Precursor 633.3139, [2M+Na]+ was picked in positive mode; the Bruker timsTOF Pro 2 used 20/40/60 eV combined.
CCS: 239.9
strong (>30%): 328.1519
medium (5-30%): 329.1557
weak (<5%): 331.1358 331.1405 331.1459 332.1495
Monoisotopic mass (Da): 305.1627. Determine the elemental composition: C17H23NO4. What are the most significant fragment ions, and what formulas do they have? 328.1519 C17H23NNaO4+.
